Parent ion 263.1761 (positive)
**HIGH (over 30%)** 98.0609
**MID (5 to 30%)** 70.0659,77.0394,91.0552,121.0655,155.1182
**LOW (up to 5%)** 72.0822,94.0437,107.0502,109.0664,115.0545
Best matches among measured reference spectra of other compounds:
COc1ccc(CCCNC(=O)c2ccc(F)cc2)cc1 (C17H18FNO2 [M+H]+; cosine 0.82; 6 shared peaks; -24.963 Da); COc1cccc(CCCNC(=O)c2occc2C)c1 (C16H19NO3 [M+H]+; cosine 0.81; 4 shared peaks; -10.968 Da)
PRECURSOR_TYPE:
[M+H]+
Neutral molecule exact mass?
262.1681
Possible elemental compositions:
C8H22N8S (0.0 ppm), C12H23FN2O3 (-1.7 ppm), C15H22N2O2 (+2.7 ppm), C8H19FN8O (+8.5 ppm); 7 CHNOPSFCl formulas within 10 ppm
What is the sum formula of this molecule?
C15H22N2O2
Which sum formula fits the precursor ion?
C15H23N2O2+
Assign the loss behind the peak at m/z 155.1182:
C7H8O
Output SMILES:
c1c(C)cccc1OCC(C)NC(=O)N1CCCC1
Instrument:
Bruker timsTOF Pro 2
Collision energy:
60 eV
CCS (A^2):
167.2
